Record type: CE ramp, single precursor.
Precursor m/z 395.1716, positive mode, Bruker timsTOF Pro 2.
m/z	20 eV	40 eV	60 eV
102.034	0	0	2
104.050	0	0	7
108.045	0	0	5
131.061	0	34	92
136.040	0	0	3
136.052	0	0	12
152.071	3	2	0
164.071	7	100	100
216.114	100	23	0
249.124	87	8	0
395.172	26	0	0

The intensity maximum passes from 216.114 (C12H14N3O+) at low energy to 164.071 (C9H10NO2+) at high energy.
1. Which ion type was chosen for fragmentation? [M+H]+
2. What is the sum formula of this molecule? C21H22N4O4
3. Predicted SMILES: CCN(CC(=O)Nc1cccc(C#N)c1)CC(=O)Nc1ccc2c(c1)OCCO2
4. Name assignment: N-(3-cyanophenyl)-2-({[(2,3-dihydro-1,4-benzodioxin-6-yl)carbamoyl]methyl}(ethyl)amino)acetamide
